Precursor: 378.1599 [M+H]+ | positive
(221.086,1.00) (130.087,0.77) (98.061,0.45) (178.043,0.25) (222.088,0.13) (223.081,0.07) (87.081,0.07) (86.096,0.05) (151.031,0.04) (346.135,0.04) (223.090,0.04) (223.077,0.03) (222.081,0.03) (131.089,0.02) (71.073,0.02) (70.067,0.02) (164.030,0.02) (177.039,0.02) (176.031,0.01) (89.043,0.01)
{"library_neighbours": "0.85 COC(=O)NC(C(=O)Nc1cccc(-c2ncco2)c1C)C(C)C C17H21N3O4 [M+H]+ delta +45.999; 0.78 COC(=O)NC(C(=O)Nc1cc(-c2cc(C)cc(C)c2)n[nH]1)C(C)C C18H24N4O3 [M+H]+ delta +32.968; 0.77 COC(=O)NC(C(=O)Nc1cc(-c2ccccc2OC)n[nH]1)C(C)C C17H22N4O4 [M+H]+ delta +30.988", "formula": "C17H23N5O3S", "precursor_ion": "C17H24N5O3S+", "rdbe": "9", "smiles": "O=C(NC(C(=O)N1CCN(c2nc3cccnc3s2)CC1)C(C)C)OC", "instrument": "Bruker timsTOF Pro 2", "collision_energy": "40 eV", "ccs": "188.7"}
